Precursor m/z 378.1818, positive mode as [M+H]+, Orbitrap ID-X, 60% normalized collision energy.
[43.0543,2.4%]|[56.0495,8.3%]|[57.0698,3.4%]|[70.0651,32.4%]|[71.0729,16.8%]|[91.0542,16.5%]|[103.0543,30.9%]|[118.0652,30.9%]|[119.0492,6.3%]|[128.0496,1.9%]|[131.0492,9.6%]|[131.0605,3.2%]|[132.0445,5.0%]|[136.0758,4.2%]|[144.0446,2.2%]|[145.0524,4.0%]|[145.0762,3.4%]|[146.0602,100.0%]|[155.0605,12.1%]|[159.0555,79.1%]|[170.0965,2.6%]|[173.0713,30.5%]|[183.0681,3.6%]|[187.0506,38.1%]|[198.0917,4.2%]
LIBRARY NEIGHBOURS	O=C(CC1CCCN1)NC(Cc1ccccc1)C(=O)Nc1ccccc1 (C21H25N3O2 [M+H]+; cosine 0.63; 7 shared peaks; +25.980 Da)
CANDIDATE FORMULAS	C14H25ClFN7O2 (+0.8 ppm), C22H23N3O3 (+1.5 ppm), C19H27ClF3NO (+3.2 ppm); 36 CHNOPSFCl formulas within 5 ppm
FORMULA	C22H23N3O3
RDBE	13
GROUPS	amide, ketone, benzene ring
SMILES	c1ccc(C(=O)CNC(=O)Cc2nn(CC(C)C)c(=O)c3ccccc23)cc1
NAME	EiM08-38448
